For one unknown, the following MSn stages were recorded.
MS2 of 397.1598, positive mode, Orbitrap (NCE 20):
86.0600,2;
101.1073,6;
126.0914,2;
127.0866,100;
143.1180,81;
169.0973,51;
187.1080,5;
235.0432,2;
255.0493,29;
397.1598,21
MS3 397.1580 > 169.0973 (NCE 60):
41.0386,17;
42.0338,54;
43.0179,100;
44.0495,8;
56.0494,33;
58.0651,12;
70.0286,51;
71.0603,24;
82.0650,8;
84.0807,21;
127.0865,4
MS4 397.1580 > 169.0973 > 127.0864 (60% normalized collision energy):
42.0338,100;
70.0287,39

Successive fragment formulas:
C17H20F3N6O2+ -(C9H7F3N4)-> C8H13N2O2+ -(C2H2O)-> C6H11N2O+
Ion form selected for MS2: [M+H]+. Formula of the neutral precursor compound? C17H19F3N6O2. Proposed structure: CC(=O)N1CCN(C(=O)Nc2ccn(-c3ncccc3C(F)(F)F)n2)C(C)C1.
